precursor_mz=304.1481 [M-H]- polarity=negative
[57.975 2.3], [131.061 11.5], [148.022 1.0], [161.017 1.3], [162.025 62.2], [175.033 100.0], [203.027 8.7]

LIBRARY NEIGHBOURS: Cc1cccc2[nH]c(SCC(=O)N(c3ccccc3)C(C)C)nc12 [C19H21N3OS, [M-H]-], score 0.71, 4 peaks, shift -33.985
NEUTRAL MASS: 305.1562
CANDIDATE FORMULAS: C11H23F4N3S (+1.6 ppm), C16H23N3OS (-2.6 ppm), C8H22ClF2N7O (+3.7 ppm), C16H20FN3O2 (+4.7 ppm); 12 CHNOPSFCl formulas within 5 ppm
FORMULA: C16H23N3OS
PRECURSOR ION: C16H22N3OS-
SMILES: Cc1ccc2nc(SCC(=O)N(C(C)C)C(C)C)[nH]c2c1
INSTRUMENT: Orbitrap ID-X
COLLISION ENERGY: 60% (normalized)
